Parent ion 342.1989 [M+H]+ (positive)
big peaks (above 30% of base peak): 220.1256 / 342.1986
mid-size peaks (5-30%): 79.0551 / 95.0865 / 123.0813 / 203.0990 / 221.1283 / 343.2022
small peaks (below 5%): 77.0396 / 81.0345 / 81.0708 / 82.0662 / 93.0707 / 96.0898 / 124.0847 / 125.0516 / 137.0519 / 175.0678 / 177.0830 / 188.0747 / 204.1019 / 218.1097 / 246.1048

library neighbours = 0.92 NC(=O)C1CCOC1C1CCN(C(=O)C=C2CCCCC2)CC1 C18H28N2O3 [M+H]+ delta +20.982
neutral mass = 341.1903
formula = C20H24FN3O
precursor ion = C20H25FN3O+
fragments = 220.1256 C12H15FN3+; 218.1097 C12H13FN3+; 203.0990 C12H12FN2+; 123.0813 C8H11O+; 95.0865 C7H11+
rdbe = 10
smiles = O=C(C1C2CCCCC21)N1CCC(c2nc3c(F)cccc3[nH]2)CC1
name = 2-(1-{bicyclo[4.1.0]heptane-7-carbonyl}piperidin-4-yl)-4-fluoro-1H-1,3-benzodiazole
instrument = Bruker timsTOF Pro 2
collision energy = stepped 20/40/60 eV
ccs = 181.8
